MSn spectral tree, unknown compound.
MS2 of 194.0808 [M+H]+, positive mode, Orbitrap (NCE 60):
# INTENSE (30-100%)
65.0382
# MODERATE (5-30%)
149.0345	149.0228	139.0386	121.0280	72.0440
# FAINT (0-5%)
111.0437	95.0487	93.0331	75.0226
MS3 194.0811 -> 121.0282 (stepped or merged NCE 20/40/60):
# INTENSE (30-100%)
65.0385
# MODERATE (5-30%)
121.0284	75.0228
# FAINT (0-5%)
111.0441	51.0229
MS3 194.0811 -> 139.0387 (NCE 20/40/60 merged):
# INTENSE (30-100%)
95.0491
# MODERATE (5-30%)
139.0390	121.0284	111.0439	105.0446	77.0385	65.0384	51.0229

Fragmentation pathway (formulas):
C10H12NO3+ -(C3H7NO)-> C7H5O2+
C10H12NO3+ -(C3H5N)-> C7H7O3+
{"formula": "C10H11NO3", "smiles": "CN(C)C(=O)c1ccc(C(=O)O)cc1", "name": "4-(dimethylcarbamoyl)benzoic Acid"}
